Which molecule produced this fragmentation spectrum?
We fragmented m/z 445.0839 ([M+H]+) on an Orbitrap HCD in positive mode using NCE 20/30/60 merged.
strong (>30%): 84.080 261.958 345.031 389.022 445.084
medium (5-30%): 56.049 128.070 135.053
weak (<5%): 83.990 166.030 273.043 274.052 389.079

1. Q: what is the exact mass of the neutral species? 444.0771
2. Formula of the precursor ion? C15H22IN6O2+
3. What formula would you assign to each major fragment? 389.022 C11H14IN6O2+, 345.031 C10H14IN6+, 261.958 C5H5IN5+, 135.053 C5H5N5+, 84.080 C5H10N+
4. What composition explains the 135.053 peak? C5H5N5+
5. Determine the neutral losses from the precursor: C4H8 (butene) to 389.022, C5H8O2 (a Boc group, as isobutene + CO2) to 345.031
6. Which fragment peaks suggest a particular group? 84.080 = tetrahydropyridinium (piperidine type)
7. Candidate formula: C15H21IN6O2
8. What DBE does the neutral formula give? 8
9. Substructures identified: carbamate, piperidine, pyrazole, pyrimidine
10. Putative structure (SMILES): CC(C)(C)OC(=O)N1CCCC(n2nc(I)c3c(N)ncnc32)C1
